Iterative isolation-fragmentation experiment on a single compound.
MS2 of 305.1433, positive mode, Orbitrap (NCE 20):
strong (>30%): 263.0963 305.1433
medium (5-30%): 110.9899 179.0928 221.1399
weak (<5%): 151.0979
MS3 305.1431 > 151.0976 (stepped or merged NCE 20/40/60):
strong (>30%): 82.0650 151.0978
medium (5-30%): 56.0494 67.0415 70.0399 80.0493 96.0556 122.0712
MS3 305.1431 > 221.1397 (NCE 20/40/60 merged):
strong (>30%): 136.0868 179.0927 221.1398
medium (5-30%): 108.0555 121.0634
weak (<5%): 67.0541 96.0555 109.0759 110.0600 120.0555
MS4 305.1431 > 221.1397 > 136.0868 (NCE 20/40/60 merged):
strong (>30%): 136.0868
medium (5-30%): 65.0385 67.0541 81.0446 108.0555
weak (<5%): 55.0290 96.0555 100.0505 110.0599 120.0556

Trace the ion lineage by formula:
C15H21N4OS+ -(C8H10OS)-> C7H11N4+
C15H21N4OS+ -(C4H4S)-> C11H17N4O+ -(C4H7NO)-> C7H10N3+
Adduct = [M+H]+
Formula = C15H20N4OS
Smiles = n1cn(C(C)C)c(C2CCN(C(=O)c3cccs3)CC2)n1
Name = 4-[4-(PROPAN-2-YL)-4H-1,2,4-TRIAZOL-3-YL]-1-(THIOPHENE-2-CARBONYL)PIPERIDINE
